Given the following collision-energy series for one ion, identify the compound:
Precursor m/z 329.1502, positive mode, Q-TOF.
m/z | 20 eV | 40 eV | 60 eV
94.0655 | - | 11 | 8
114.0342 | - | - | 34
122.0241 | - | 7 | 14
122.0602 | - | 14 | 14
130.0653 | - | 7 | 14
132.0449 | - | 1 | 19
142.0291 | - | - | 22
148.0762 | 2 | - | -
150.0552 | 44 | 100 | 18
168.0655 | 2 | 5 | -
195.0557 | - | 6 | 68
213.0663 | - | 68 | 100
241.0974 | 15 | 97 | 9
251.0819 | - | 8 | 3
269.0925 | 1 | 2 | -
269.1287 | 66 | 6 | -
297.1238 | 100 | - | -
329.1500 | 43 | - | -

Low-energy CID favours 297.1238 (C17H17N2O3+), whereas high-energy CID favours 213.0663 (C12H9N2O2+).
Which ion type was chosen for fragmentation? [M+H]+
For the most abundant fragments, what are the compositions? 297.1238 C17H17N2O3+; 269.1287 C16H17N2O2+; 241.0974 C14H13N2O2+; 213.0663 C12H9N2O2+; 195.0557 C12H7N2O+; 150.0552 C8H8NO2+; 142.0291 C9H4NO+; 132.0449 C8H6NO+
Molecular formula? C18H20N2O4
Tentative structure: CCN(C(=O)c1coc(C2CCC2)n1)c1ccccc1C(=O)OC
